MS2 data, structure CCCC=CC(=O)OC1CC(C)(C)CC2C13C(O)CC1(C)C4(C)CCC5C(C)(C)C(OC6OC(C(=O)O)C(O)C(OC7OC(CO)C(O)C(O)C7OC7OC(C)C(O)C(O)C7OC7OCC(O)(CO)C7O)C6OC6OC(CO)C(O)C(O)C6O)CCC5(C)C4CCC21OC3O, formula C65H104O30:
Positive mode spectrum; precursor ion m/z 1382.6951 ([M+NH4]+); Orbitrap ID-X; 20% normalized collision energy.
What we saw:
163.0600 (100.0%) <C6H11O5+>
339.0922 (68.0%)
437.3414 (48.4%)
309.1187 (41.6%) <C12H21O9+>
191.1792 (41.4%)
419.3314 (33.7%)
145.0495 (27.9%) <C6H9O4+>
147.0648 (24.2%) <C6H11O4+>
